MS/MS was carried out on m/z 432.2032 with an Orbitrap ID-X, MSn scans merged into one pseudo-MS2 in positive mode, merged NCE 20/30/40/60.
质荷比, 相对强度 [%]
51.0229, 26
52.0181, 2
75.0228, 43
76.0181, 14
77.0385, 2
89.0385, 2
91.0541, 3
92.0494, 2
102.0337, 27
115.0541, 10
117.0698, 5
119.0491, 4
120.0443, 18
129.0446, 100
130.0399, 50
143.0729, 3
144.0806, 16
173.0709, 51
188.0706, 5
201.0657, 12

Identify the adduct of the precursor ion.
[M+H]+
What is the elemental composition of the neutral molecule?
C24H25N5O3
Write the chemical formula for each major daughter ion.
201.0657 C11H9N2O2+, 173.0709 C10H9N2O+, 144.0806 C10H10N+, 129.0446 C8H5N2+, 115.0541 C9H7+
Characteristic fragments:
77.0385 = phenyl
What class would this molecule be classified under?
Organic acids and derivatives / Carboxylic acids and derivatives
Write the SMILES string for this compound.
CC(NC(=O)C(C)n1cnc2ccccc2c1=O)C(=O)NCCc1c[nH]c2ccccc12
